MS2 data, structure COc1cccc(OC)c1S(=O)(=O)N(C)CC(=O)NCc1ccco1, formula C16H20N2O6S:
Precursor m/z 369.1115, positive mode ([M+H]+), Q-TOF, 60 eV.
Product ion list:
77.040  0.31 [C6H5+]; 81.034  1.00 [C5H5O+]; 92.026  0.20 [C6H4O+]; 94.042  0.05 [C6H6O+]; 107.014  0.28 [C6H3O2+]; 107.050  0.07 [C7H7O+]; 113.007  0.07; 122.037  0.17 [C7H6O2+]
CCS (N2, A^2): 182.3
